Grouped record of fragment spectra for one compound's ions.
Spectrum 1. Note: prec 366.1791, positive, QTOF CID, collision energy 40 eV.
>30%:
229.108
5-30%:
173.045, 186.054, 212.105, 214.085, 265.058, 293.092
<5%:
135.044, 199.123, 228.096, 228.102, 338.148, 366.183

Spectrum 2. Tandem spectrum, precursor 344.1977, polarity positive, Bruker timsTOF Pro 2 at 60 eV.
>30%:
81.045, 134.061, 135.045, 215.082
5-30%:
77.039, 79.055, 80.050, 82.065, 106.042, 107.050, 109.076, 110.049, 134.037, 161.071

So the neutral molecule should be 343.1899 from 366.1791 as [M+Na]+; 343.1904 from 344.1977 as [M+H]+.
Candidate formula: C19H25N3O3. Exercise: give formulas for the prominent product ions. from the [M+H]+ precursor, 215.082 C12H11N2O2+, 135.045 C8H7O2+, 134.061 C8H8NO+, 107.050 C7H7O+, 81.045 C4H5N2+. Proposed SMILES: Cc1ccc(OCc2nnc(C3CCC3)o2)c(C(=O)NCC(C)C)c1.
